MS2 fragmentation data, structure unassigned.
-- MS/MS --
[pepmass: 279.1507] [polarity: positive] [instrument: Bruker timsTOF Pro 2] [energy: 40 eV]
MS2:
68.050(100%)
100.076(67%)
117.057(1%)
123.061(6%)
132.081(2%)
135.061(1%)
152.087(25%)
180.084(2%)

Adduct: [M+H]+
Neutral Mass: 278.1431
Precursor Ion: C15H20FN2O2+
Formula: C15H19FN2O2
Name: 6-fluoro-2-[(2R,4S)-4-methoxypyrrolidine-2-carbonyl]-1,2,3,4-tetrahydroisoquinoline
Smiles: O=C(C1CC(OC)CN1)N1CCc2cc(F)ccc2C1
